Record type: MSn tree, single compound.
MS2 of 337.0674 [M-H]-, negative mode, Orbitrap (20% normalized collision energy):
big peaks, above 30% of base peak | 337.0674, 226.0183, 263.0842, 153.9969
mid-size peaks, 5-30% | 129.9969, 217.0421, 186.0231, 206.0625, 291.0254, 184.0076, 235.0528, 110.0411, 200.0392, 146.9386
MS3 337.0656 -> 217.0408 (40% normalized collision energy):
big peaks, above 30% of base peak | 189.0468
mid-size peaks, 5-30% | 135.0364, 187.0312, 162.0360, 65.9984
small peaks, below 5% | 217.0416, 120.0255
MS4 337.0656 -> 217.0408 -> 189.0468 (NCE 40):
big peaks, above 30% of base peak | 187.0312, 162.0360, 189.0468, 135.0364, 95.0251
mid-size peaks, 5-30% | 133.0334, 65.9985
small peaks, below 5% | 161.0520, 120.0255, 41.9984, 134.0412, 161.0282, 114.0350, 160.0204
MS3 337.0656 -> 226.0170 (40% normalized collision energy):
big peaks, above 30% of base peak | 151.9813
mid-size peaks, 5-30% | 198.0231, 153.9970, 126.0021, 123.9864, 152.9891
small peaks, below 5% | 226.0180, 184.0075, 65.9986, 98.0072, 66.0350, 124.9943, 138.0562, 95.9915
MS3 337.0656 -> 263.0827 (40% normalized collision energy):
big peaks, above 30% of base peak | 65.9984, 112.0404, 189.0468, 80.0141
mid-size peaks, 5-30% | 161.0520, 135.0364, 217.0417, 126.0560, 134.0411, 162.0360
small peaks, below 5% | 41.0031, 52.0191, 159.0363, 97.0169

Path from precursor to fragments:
C15H14FN2O4S- -(C6H6FN)-> C9H8NO4S-
C15H14FN2O4S- -(C2H2OS)-> C13H12FN2O3-
Which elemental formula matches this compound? C15H15FN2O4S. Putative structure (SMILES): CCOC(=O)C=C1SCC(=O)N1CC(=O)Nc1cccc(F)c1.
